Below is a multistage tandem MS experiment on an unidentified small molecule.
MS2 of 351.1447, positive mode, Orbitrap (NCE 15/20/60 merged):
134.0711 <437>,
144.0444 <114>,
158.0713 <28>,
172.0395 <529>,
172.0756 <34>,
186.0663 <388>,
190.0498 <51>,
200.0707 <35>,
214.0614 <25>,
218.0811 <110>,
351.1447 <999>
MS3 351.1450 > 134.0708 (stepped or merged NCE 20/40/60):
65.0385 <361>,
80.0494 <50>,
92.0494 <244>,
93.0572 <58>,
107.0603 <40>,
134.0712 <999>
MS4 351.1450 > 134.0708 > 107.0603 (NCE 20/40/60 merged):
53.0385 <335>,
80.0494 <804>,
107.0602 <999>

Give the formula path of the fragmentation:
C19H19N4O3+ -(C12H11NO3)-> C7H8N3+ -(CHN)-> C6H7N2+
adduct: [M+H]+
formula: C19H18N4O3
smiles: CCOc1ccccc1NC(=O)C1CC(=O)n2c(nc3ccccc32)N1
